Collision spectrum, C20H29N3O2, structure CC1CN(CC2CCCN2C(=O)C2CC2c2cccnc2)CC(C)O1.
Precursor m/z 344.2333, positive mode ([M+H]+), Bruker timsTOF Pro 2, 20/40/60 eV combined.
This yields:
m/z	norm. int.
84.0819	0.13
91.0553	0.07
117.0584	0.08
118.0661	0.19
146.0609	0.21
229.1345	0.94
344.2349	1.00
CCS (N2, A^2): 192.0
